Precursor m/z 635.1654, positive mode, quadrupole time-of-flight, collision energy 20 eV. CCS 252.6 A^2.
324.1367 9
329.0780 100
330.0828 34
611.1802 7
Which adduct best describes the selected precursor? [2M+Na]+. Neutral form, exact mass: 306.0884. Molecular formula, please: C14H15ClN4O2.
